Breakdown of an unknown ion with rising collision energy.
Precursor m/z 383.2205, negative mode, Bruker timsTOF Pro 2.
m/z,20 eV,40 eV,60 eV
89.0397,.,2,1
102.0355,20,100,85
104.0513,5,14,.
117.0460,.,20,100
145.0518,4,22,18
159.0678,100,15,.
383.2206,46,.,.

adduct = [M-H]-
formula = C20H28N6O2
smiles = CC(NC(=O)Cn1nnc(-c2ccccc2)n1)C1(N2CCOCC2)CCCC1
